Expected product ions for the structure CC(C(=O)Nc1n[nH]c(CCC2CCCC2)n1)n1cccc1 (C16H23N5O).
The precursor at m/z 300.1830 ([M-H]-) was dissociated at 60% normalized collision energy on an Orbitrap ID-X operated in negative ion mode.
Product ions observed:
S [>30%]: 179.129. M [5-30%]: 66.034, 96.044, 205.109.
